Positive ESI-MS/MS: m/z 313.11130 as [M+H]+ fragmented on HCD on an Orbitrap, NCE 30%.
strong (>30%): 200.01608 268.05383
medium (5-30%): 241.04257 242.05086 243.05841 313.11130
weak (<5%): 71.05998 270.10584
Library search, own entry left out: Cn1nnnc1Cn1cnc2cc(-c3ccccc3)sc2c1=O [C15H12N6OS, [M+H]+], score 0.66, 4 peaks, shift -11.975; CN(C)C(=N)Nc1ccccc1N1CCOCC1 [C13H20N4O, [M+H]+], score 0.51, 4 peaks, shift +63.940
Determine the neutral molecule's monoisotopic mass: 312.1045
Possible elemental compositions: C16H16N4OS (-1.5 ppm), C10H15F3N4O4 (-1.7 ppm), C13H14F2N4O3 (+2.0 ppm), C13H22F2O2S2 (+3.5 ppm), C8H15ClF2N8O (+4.7 ppm); 23 CHNOPSFCl formulas within 5 ppm
Neutral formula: C16H16N4OS
Peak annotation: 268.05383 C14H10N3OS+, 242.05086 C13H10N2OS+, 241.04257 C13H9N2OS+
In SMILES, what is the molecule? Cc1nc2sc(-c3ccccc3)cc2c(=O)n1N=CN(C)C
